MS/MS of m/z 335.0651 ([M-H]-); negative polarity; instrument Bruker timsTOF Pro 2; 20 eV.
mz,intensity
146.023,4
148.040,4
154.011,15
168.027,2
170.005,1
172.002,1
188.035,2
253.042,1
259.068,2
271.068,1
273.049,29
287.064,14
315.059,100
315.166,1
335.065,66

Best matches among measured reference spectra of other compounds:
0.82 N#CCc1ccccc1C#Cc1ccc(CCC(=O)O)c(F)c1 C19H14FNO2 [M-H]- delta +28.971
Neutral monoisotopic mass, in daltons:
336.0722
Elemental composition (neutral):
C16H11F3N2O3
Substructures:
amide, lactam, benzene ring, aryl fluoride
Which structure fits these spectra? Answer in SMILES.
O=C(CN1C(=O)COc2ccccc21)Nc1ccc(F)c(F)c1F
